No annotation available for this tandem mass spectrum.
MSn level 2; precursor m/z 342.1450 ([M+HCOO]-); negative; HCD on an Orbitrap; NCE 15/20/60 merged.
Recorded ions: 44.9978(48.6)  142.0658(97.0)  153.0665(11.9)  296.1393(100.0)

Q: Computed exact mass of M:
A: 297.1477
Q: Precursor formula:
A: C18H20N3O4-
Q: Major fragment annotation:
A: 296.1393 C17H18N3O2-, 153.0665 C7H9N2O2-, 142.0658 C10H8N-
Q: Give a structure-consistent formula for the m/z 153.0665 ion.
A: C7H9N2O2-
Q: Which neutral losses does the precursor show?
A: CH2O2 (formic acid from the adduct) to 296.1393
Q: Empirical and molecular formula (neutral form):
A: C17H19N3O2
Q: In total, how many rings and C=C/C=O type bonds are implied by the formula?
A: 10
Q: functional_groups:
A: amide; urea; benzene ring; pyrrolidine
Q: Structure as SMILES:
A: c1ccc2ccc(NC(=O)NCC(=O)N3CCCC3)cc2c1
